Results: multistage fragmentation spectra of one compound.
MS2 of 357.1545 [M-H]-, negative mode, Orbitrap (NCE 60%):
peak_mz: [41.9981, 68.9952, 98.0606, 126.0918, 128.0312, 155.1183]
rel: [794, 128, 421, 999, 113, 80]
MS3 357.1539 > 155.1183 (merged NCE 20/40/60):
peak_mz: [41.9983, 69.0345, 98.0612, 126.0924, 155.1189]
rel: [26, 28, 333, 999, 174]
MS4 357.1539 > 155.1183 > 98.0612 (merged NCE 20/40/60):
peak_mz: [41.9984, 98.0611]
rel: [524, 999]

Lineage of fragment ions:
C16H20F3N4O2- -(C8H5F3N2O)-> C8H15N2O- -(C3H7N)-> C5H8NO-
- Which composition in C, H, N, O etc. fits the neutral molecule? C16H21F3N4O2
- Output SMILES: CCNC(=O)C1(CNC(=O)NCc2cnccc2C(F)(F)F)CCC1
